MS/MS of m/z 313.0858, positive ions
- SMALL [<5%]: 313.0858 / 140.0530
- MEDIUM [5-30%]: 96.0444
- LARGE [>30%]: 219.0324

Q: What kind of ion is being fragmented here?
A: [M+H]+
Q: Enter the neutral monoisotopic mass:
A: 312.0778
Q: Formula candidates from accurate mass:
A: C10H17FN2O6S (-2.0 ppm), C16H13ClN4O (+2.4 ppm), C14H12N6OS (-2.6 ppm); 36 CHNOPSFCl formulas within 5 ppm
Q: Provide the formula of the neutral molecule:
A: C16H13ClN4O
Q: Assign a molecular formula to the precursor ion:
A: C16H14ClN4O+
Q: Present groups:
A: amide; benzene ring; pyridine; pyrazole; aryl chloride
Q: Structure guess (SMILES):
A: Cn1cc(C(=O)Nc2ccncc2)c(-c2ccccc2Cl)n1
Q: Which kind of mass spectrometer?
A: Orbitrap ID-X
Q: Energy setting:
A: NCE 30%
